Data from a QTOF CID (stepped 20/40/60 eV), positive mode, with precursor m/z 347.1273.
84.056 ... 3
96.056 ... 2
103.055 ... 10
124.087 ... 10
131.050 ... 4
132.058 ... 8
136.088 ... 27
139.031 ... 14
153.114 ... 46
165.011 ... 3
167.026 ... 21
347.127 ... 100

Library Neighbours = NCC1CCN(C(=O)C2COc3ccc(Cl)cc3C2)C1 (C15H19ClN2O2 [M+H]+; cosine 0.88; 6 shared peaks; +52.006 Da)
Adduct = [M+H]+
Formula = C17H19ClN4O2
Fragments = 167.026 C9H8ClO+, 153.114 C7H13N4+, 139.031 C8H8Cl+, 136.088 C7H10N3+, 124.087 C6H10N3+
Smiles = Cc1nnc(CNC(=O)C2CCOc3ccc(Cl)cc32)n1C1CC1
